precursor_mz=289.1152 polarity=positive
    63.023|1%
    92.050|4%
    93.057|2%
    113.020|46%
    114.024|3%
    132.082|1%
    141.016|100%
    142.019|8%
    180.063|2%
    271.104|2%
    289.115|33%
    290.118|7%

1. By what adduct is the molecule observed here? [M+H]+
2. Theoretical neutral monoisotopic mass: 288.1074
3. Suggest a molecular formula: C16H14F2N2O
4. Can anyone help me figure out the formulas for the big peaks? 141.016 C7H3F2O+, 113.020 C6H3F2+
5. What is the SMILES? O=C(c1cc(F)ccc1F)N(Cc1ccccn1)C1CC1
6. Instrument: Bruker timsTOF Pro 2
7. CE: stepped 20/40/60 eV
8. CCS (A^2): 160.3
